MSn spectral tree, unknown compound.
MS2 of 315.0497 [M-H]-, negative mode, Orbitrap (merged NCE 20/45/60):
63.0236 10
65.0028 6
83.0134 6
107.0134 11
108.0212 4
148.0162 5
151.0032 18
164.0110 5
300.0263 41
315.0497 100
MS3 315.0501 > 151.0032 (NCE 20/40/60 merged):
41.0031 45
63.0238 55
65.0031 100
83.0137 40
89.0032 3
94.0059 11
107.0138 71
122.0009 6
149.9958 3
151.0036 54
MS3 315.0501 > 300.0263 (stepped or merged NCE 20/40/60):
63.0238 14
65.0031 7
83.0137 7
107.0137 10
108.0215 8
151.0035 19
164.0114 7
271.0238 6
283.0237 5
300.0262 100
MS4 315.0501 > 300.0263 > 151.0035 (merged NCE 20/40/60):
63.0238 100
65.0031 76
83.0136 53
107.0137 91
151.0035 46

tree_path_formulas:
C16H11O7- -(CH3)-> C15H8O7-
- Neutral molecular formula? C16H12O7
- Superclass/class: Flavonoids / Flavones
- Give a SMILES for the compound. c12c(O)cc(O)cc1oc(-c1ccc(O)c(OC)c1)c(O)c2=O
- Which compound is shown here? Isorhamnetin
- What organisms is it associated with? Ginkgo biloba, Hippophae rhamnoides, Astragalus mongholicus and others
